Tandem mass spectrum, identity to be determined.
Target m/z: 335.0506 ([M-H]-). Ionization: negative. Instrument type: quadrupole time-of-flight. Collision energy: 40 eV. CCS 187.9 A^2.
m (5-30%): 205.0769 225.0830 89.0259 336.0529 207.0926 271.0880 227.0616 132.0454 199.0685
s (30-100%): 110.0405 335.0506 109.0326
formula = C15H13FN2O4S
smiles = O=C1OCCN1c1ccc(S(=O)(=O)Nc2ccccc2F)cc1
